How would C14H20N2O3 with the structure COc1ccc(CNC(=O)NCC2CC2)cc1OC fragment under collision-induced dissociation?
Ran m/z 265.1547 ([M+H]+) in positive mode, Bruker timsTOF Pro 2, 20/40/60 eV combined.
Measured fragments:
+++ [> 30 %] at m/z 151.075.
++ [5–30 %] at m/z 107.049 135.044 77.038 105.034 91.054 136.052.
+ [≤ 5 %] at m/z 106.041 90.047 79.054 89.038 80.062 118.041.
CCS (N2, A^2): 163.8
